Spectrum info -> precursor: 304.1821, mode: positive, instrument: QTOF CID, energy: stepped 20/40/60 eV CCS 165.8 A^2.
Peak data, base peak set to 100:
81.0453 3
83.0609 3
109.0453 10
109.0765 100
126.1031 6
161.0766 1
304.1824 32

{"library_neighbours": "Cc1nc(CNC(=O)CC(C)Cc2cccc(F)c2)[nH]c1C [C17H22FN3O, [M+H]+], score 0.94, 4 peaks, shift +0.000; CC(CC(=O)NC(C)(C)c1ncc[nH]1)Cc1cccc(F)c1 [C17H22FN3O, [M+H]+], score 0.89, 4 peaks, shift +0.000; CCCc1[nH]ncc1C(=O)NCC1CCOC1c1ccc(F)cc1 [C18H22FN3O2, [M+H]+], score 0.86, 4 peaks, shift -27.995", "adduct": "[M+H]+", "neutral_mass": "303.1747", "formula": "C17H22FN3O", "name": "4-(3-fluorophenyl)-3-methyl-N-[1-(1-methyl-1H-imidazol-2-yl)ethyl]butanamide", "smiles": "CC(CC(=O)NC(C)c1nccn1C)Cc1cccc(F)c1"}
